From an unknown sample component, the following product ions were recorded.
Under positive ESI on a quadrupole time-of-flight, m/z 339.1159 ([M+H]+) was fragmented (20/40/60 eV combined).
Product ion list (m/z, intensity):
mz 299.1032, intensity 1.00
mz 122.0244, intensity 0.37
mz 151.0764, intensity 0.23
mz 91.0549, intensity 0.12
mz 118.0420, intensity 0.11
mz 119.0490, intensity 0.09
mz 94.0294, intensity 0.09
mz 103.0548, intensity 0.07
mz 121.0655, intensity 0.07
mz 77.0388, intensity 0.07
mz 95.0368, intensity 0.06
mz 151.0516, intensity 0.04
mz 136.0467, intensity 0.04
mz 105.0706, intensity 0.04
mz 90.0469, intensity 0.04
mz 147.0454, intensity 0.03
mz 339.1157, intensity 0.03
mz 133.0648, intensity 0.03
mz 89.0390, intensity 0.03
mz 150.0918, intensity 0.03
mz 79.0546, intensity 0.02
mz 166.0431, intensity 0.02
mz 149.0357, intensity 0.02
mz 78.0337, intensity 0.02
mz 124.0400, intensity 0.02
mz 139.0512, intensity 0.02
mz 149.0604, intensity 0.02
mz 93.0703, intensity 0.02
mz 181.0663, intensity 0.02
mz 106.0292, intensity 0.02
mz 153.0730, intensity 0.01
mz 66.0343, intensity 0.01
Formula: C16H16F2N2O4
Smiles: COc1cc(CCNC(=O)c2ccc(=O)[nH]c2)ccc1OC(F)F
Name: N-{2-[4-(difluoromethoxy)-3-methoxyphenyl]ethyl}-6-oxo-1,6-dihydropyridine-3-carboxamide
